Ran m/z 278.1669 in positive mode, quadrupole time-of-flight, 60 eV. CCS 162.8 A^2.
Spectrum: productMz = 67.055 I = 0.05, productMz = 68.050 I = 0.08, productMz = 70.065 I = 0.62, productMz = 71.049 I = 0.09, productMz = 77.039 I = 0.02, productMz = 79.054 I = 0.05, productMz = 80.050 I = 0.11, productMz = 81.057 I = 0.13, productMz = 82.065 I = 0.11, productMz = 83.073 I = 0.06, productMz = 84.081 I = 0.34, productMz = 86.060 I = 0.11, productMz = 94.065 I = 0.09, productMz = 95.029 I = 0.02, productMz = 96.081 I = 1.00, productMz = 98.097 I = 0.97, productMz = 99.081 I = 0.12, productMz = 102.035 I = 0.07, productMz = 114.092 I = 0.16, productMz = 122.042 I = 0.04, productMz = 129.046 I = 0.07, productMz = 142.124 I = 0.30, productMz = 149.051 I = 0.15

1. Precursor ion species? [M+H]+
2. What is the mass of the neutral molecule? 277.1590
3. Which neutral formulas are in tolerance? C15H20FN3O (+2.1 ppm), C15H23N3S (-5.9 ppm), C10H20F5N3 (+6.8 ppm), C10H23N5O2S (+8.6 ppm); 10 CHNOPSFCl formulas within 10 ppm
4. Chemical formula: C15H20FN3O
5. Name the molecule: 2-[(3-ethoxypiperidin-1-yl)methyl]-4-fluoro-1H-1,3-benzodiazole
6. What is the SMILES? CCOC1CCCN(Cc2nc3c(F)cccc3[nH]2)C1
